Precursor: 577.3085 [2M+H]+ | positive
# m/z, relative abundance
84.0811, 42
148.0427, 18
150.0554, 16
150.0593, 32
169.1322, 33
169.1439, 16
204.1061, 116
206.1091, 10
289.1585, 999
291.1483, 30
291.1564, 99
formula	C13H24N2O3S
fragments	204.1061 C9H18NO2S+, 169.1322 C9H17N2O+, 84.0811 C5H10N+
groups	lactam, sulfonamide, piperidine
smiles	CCCCS(=O)(=O)N1CCCC(N2CCCC2=O)C1
instrument	Bruker timsTOF Pro 2
collision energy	40 eV
ccs	225.7
